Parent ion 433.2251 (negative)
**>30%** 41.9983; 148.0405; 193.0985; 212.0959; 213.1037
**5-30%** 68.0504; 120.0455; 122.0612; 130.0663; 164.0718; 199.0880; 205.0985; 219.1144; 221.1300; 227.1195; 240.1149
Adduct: [M-H]-
Candidate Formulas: C25H30N4O3 (+1.3 ppm), C19H37F3O5S (+2.3 ppm), C22H37ClF2N2S (-2.4 ppm), C17H34F4N4O2S (-3.4 ppm); 57 CHNOPSFCl formulas within 5 ppm
Formula: C25H30N4O3
Precursor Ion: C25H29N4O3-
Class: Organic acids and derivatives / Carboxylic acids and derivatives
Smiles: C1(=O)NC2(CCN(CC(=O)NCc3cccc(OC)c3)CC2)N=C1c1ccc(C)c(C)c1
Instrument: Orbitrap ID-X
Collision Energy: NCE 60%
